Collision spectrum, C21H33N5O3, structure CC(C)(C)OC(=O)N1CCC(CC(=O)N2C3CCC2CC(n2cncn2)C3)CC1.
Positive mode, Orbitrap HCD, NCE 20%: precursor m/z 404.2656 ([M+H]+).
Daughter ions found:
mzs <- c(304.213, 179.129, 126.091)
intensities <- c(100, 22, 14)
